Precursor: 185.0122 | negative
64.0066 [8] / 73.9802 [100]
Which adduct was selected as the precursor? [M-H]-
Monoisotopic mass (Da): 186.0196
Candidate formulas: C6H7N2O3P (+0.3 ppm), C7H7ClN2O2 (-0.7 ppm), C5H3FN4O3 (+3.0 ppm)
Candidate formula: C7H7ClN2O2
Major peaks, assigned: 64.0066 C3N2-
Functional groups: carboxylic acid, pyrazole, aryl chloride
Identify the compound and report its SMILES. O=C(O)c1n[nH]c(C2CC2)c1Cl
Instrument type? Orbitrap ID-X
Collision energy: NCE 60
